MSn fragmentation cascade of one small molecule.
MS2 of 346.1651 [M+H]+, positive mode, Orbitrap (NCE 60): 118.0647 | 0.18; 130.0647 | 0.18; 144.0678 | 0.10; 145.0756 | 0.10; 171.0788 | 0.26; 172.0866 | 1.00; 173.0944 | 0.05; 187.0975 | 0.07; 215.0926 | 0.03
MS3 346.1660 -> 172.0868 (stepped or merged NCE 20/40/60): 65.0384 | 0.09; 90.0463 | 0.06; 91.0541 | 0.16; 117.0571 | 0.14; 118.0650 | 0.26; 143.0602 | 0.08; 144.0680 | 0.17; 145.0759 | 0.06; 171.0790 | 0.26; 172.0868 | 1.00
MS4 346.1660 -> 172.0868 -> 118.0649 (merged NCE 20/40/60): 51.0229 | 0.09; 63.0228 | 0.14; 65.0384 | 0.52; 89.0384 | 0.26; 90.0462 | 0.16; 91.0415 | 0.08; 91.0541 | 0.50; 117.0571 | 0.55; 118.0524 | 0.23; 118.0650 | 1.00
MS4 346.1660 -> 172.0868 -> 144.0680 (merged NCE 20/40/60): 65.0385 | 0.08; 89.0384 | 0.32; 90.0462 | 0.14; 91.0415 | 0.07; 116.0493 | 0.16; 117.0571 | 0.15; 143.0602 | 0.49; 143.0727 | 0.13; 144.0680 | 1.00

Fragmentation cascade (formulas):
C20H20N5O+ -(C10H10N2O)-> C10H10N3+ -(C2H2N2)-> C8H8N+
C20H20N5O+ -(C10H10N2O)-> C10H10N3+ -(CH2N)-> C9H8N2+
Formula: C20H19N5O
Smiles: Cn1nccc1-c1ccc(CNC(=O)Cn2ccc3ccccc32)cn1
